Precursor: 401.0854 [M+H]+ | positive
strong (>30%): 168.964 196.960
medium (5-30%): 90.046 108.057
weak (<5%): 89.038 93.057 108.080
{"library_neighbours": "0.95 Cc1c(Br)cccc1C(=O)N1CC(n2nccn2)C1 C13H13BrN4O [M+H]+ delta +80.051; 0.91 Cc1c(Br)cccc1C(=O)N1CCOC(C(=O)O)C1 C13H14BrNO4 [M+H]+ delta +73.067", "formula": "C20H21BrN2O2", "fragments": "196.960 C8H6BrO+; 168.964 C7H6Br+; 90.046 C7H6+; 89.038 C7H5+", "rdbe": "11", "smiles": "O=C(C1CCN(C(=O)c2cc(C)ccc2Br)C1)N(C)c1ccccc1", "instrument": "Orbitrap ID-X", "collision_energy": "NCE 60%"}
